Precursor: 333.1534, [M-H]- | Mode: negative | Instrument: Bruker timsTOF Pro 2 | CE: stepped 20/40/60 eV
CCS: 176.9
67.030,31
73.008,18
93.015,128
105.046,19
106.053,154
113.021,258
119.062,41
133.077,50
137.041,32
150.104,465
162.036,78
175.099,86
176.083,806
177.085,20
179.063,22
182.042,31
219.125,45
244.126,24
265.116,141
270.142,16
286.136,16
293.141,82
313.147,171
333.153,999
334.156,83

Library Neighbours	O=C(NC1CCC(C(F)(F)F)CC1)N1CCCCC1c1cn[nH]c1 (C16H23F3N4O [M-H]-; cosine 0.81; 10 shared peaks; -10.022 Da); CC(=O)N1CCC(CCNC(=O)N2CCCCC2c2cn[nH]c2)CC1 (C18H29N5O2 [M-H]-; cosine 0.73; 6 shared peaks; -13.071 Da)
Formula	C17H20F2N4O
Fragments	313.147 C17H18FN4O-; 176.083 C9H10N3O-; 150.104 C8H12N3-; 113.021 C6H3F2-; 106.053 C6H6N2-
Smiles	C(C)(NC(=O)N1CCCCC1c1cn[nH]c1)c1cccc(F)c1F
